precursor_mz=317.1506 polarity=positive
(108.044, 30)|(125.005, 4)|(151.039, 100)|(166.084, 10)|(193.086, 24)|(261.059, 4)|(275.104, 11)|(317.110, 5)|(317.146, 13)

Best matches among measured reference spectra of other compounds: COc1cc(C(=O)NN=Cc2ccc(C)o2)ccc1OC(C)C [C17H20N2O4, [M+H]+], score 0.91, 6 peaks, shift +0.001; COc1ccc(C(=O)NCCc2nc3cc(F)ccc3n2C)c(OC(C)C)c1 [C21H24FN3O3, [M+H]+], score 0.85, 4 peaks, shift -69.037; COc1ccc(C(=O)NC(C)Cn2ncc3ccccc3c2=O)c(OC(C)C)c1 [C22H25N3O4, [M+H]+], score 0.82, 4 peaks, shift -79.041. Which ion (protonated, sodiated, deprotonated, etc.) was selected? [M+H]+. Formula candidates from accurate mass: C18H16N6 (-1.0 ppm), C13H27F2O2PS (-1.3 ppm), C9H22ClFN6O3 (+2.3 ppm), C15H22F2N2OS (+3.9 ppm); 22 CHNOPSFCl formulas within 5 ppm. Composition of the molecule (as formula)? C18H16N6. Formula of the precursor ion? C18H17N6+. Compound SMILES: c12ncnc(NCc3cccnc3)c1cnn2-c1cccc(C)c1. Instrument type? Orbitrap ID-X. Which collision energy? NCE 30%.
